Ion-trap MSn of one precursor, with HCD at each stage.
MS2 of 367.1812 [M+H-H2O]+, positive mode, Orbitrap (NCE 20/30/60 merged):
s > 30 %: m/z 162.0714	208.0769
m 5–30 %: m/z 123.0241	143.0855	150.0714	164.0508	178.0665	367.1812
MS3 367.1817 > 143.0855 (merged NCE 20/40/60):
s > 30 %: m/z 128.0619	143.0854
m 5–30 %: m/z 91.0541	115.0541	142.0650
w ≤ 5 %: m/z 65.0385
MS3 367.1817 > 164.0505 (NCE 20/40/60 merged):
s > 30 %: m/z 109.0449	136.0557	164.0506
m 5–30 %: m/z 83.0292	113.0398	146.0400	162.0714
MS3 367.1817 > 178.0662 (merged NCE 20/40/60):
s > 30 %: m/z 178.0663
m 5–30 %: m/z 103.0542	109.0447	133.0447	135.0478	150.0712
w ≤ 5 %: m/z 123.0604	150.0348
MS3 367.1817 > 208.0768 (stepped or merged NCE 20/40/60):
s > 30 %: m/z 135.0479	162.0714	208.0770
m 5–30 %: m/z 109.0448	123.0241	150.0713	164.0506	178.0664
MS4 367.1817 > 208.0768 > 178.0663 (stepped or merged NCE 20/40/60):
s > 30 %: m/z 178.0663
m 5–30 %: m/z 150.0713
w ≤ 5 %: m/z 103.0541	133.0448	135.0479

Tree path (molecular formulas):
C22H24FN2O2+ -(C11H13FN2O2)-> C11H11+
C22H24FN2O2+ -(C13H17NO)-> C9H7FNO+
C22H24FN2O2+ -(C12H15NO)-> C10H9FNO+
C22H24FN2O2+ -(C11H13N)-> C11H11FNO2+ -(CH2O)-> C10H9FNO+
Formula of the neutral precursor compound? C22H25FN2O3. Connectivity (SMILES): O=C(NCC1(C(O)c2ccccc2)CC1)c1cc(F)ccc1N1CCOCC1.
